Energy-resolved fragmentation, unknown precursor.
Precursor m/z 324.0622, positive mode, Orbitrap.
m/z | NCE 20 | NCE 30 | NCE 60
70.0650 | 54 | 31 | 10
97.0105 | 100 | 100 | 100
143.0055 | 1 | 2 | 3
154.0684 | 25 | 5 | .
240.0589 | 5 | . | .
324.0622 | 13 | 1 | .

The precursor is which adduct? [M+H]+
For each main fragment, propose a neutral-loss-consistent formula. 154.0684 C8H12NS+, 97.0105 C5H5S+, 70.0650 C4H8N+
Proposed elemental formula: C16H15ClFNOS
Resolved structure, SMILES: O=C(Cc1c(F)cccc1Cl)N(Cc1ccsc1)C1CC1
